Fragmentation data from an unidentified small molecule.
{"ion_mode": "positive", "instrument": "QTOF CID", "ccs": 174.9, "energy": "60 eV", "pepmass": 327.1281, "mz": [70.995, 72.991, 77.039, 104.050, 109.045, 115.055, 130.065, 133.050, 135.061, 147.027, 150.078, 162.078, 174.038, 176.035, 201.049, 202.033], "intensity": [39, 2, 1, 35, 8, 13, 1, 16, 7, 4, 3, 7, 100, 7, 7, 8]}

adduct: [M+H]+
formula: C17H18N4OS
smiles: O=C(Cc1csc(-c2ccccc2)n1)NCCCn1ccnc1
